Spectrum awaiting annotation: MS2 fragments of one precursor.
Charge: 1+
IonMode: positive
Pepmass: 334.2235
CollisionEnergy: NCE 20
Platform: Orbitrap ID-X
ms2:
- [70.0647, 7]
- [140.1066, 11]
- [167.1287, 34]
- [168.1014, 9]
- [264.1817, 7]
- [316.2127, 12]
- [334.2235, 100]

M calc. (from [M+H]+): 334.2235 - 1.0073 = 333.2162 Da
5 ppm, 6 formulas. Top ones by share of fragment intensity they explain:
C17H27N5O2 -0.8 ppm, 100%
C12H28ClN9 +1.8 ppm, 71%
C14H28FN5O3 -4.2 ppm, 91%
The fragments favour C17H27N5O2 (-0.8 ppm; RDBE 7).
What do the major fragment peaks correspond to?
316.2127 C17H26N5O+, loss of water (H2O)
264.1817 C13H22N5O+, loss of C4H6O
168.1014 C9H14NO2+, loss of C8H14N4
167.1287 C8H15N4+, loss of C9H13NO2
140.1066 C8H14NO+, loss of C9H14N4O
Which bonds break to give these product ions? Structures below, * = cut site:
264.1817 *N1CCCC1C(=O)NCc1nnc2n1CCCCC2
168.1014 *C(=O)C1CCCN1C(=O)CCC
167.1287 *NCc1nnc2n1CCCCC2
140.1066 *C1CCCN1C(=O)CCC
Identified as CCCC(=O)N1CCCC1C(=O)NCc1nnc2n1CCCCC2 (molecular formula C17H27N5O2).
